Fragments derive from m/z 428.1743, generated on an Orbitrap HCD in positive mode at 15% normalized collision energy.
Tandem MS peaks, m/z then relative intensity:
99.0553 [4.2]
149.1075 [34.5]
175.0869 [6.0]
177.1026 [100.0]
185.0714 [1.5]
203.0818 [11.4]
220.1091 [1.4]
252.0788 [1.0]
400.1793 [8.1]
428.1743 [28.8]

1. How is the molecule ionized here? [M+H]+
2. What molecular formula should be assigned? C23H26ClN3O3
3. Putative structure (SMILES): C(=O)(NCC1(c2cccc(Cl)c2)CCOCC1)N1CCNC(=O)C1c1ccccc1
